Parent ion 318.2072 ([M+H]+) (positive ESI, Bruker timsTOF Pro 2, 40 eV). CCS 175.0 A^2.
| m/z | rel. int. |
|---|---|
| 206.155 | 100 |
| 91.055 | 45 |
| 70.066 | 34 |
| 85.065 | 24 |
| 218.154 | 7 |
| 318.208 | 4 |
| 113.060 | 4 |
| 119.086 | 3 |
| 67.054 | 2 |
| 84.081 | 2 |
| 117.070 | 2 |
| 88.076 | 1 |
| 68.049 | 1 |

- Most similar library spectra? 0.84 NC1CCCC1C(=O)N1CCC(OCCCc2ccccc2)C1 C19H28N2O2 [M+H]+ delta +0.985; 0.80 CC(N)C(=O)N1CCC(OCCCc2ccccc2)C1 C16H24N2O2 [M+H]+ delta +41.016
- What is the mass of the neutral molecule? 317.1991
- Which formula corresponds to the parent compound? C19H27NO3
- Top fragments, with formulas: 218.154 C14H20NO+; 206.155 C13H20NO+; 119.086 C9H11+; 113.060 C6H9O2+; 91.055 C7H7+; 85.065 C5H9O+; 70.066 C4H8N+
- Count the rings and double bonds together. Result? 7
- Identify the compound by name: 1-(oxane-3-carbonyl)-3-(3-phenylpropoxy)pyrrolidine
- Report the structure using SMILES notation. c1(CCCOC2CCN(C(=O)C3CCCOC3)C2)ccccc1
